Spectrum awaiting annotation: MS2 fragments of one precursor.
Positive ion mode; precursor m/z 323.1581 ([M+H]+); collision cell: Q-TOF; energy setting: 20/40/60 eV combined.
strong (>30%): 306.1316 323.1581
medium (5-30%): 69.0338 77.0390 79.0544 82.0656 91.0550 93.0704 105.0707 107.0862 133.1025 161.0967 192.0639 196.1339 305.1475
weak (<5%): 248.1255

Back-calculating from [M+H]+, 323.1581 - 1.0073 yields a neutral mass of 322.1508 Da.
Entry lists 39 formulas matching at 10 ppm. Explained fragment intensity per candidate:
C14H21F3N2O3 +1.2 ppm, 97%
C9H19FN8O4 -1.6 ppm, 100%
C12H18N8O3 +2.0 ppm, 98%
Equally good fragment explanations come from C14H21F3N2O3 and C9H19FN8O4. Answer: C14H21F3N2O3, with +1.2 ppm error and RDBE 4.
Can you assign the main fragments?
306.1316 C14H19F3NO3+, loss of ammonia (H3N)
305.1475 C14H20F3N2O2+, loss of water (H2O)
93.0704 C7H9+, loss of C7H13F3N2O3
82.0656 C5H8N+, loss of C9H14F3NO3
79.0544 C6H7+, loss of C8H15F3N2O3
77.0390 C6H5+, loss of C8H17F3N2O3
69.0338 C4H5O+, loss of C10H17F3N2O2
Matched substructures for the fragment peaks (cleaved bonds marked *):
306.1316 *C(=O)C1CCOC1CC1CCN(C(=O)CC(F)(F)F)CC1
305.1475 *CCC(C(N)=O)C(*)CC1CCN(C(=O)CC(F)(F)F)CC1
82.0656 *C1CCN(*)CC1
69.0338 *C1CCOC1*
Assigned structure NC(=O)C1CCOC1CC1CCN(C(=O)CC(F)(F)F)CC1; molecular formula C14H21F3N2O3.
